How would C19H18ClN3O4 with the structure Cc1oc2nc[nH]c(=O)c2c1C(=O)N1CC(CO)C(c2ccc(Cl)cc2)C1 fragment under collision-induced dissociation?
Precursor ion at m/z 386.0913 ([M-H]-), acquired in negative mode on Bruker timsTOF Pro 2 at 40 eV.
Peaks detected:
- Mid-size peaks (5-30%): 205.049
- Big peaks (>30%): 147.020 [C7H3N2O2-]; 149.035 [C7H5N2O2-]; 175.015 [C8H3N2O3-]; 192.041 [C8H6N3O3-]; 356.080 [C18H15ClN3O3-]; 386.091 [C19H17ClN3O4-]
CCS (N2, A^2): 189.3
